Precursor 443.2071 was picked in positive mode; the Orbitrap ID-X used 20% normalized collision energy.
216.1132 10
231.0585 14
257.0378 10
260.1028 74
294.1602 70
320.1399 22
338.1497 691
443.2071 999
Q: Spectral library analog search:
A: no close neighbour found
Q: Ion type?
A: [M+H]+
Q: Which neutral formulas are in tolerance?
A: C13H28ClF5N8O (+0.8 ppm), C26H26N4O3 (-1.5 ppm), C20H32Cl2N6O (-3.7 ppm), C26H31FO3S (+4.6 ppm); 80 CHNOPSFCl formulas within 5 ppm
Q: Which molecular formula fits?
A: C26H26N4O3
Q: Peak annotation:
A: 338.1497 C19H20N3O3+, 294.1602 C18H20N3O+
Q: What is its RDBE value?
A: 16
Q: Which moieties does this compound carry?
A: amide; ketone; methoxy; benzene ring; pyrazole
Q: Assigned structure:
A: COc1cccc(NC(=O)c2cnn3c2NC2=C(C(=O)CC(C)(C)C2)C3c2ccccc2)c1
